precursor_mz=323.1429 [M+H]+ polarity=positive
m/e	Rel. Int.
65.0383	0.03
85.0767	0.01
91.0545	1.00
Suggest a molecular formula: C16H22N2O3S. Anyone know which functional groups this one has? amide, sulfonamide, benzene ring, piperazine. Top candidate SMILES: O=C(C1CCC1)N1CCN(S(=O)(=O)Cc2ccccc2)CC1. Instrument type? Bruker timsTOF Pro 2. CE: 60 eV. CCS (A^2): 173.1.
